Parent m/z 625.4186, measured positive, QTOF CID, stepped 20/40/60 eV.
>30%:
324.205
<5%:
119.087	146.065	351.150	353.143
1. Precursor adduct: [2M+Na]+
2. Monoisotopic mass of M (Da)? 301.2154
3. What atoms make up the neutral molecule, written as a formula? C18H27N3O
4. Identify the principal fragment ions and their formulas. 324.205 C18H27N3NaO+
5. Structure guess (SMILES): N1(C(=O)C2CC3CCC2C3)CCCC(Cc2nccn2C)C1
